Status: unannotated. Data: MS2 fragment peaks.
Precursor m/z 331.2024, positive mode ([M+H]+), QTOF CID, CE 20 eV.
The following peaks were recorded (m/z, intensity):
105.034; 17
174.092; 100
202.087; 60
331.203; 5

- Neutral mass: 330.1943
- Precursor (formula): C19H27N2O3+
- What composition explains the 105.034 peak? C7H5O+
- Molecular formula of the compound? C19H26N2O3
- What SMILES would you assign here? CCC(NC(=O)C1CCCN1C(=O)c1ccccc1)C1CCCO1
